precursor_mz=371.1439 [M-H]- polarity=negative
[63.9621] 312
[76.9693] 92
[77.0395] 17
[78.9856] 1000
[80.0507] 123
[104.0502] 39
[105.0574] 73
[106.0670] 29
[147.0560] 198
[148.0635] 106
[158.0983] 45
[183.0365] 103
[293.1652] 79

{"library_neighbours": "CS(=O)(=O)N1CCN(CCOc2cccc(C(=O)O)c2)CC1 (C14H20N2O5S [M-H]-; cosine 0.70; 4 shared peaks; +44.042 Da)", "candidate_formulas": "C20H24N2O3S (+1.1 ppm), C19H26ClFO4 (+2.2 ppm), C14H26F2N2O5S (-5.0 ppm), C16H20N8OS (+8.3 ppm); 95 CHNOPSFCl formulas within 10 ppm", "formula": "C20H24N2O3S", "precursor_ion": "C20H23N2O3S-", "smiles": "Cc1ccc(C(=O)NC2CC(C)(C)c3ccccc32)cc1NS(C)(=O)=O", "instrument": "Bruker timsTOF Pro 2", "collision_energy": "60 eV", "ccs": "198.9"}
